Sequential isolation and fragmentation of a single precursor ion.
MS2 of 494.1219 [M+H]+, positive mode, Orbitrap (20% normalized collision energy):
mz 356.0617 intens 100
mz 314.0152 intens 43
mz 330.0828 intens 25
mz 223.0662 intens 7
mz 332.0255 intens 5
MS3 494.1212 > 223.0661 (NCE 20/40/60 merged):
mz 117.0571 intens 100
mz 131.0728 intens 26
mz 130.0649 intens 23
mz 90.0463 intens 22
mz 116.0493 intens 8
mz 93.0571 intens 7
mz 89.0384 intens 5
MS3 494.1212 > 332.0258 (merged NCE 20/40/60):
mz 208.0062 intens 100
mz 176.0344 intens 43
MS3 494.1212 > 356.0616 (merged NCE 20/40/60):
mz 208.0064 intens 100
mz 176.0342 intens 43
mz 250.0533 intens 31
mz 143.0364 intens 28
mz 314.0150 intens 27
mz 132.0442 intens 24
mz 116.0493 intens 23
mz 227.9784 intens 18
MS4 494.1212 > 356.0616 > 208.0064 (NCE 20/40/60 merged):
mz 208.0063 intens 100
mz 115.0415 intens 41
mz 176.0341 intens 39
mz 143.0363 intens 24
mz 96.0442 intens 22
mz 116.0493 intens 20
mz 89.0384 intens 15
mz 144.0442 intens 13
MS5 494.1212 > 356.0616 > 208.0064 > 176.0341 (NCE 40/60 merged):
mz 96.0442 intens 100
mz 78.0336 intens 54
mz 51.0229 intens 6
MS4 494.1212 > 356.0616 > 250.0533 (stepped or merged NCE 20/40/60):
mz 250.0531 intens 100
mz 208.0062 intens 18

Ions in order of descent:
C22H25FN3O5S2+ -(C7H7FN2)-> C15H18NO5S2+ -(C3H6O2S)-> C12H12NO3S+
Anyone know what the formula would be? C22H24FN3O5S2. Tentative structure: CCCS(=O)(=O)c1c(S(=O)(=O)CCC)c2ccccn2c1C(=O)NN=Cc1cccc(F)c1.
